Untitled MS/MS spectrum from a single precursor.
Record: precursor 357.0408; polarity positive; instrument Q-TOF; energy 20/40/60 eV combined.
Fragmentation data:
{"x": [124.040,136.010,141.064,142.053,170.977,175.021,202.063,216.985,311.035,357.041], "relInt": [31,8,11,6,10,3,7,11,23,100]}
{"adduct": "[M+H]+", "formula": "C15H14Cl2N2O4", "groups": "carboxylic acid; amide; benzene ring; aryl chloride", "smiles": "Cc1noc(C)c1C(=O)NC(C)(C(=O)O)c1ccc(Cl)c(Cl)c1"}
